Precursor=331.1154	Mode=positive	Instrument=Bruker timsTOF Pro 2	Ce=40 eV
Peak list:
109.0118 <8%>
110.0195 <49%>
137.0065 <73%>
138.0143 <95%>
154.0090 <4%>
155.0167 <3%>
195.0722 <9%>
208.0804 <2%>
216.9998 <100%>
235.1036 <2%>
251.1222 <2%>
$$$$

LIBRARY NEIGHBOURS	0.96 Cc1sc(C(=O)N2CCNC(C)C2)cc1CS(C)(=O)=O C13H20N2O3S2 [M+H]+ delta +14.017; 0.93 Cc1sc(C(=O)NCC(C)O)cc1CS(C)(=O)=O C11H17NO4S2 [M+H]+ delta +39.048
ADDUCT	[M+H]+
FORMULA	C14H22N2O3S2
PRECURSOR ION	C14H23N2O3S2+
FRAGMENTS	216.9998 C8H9O3S2+; 138.0143 C7H6OS+; 137.0065 C7H5OS+
GROUPS	amide; sulfone; secondary amine; piperazine; thiophene
SMILES	Cc1sc(C(=O)N2CC(C)NC(C)C2)cc1CS(C)(=O)=O
